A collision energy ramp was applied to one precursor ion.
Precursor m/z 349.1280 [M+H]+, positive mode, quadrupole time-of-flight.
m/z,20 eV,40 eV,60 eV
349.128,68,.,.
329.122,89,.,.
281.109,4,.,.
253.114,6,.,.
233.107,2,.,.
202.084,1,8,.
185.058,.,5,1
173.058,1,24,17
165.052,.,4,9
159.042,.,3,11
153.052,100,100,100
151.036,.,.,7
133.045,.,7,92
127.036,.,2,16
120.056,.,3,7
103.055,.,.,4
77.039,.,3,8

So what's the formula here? C17H15F3N4O
What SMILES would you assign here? FC(F)(F)c1ccc(CCNC(=O)Cn2nnc3ccccc32)cc1
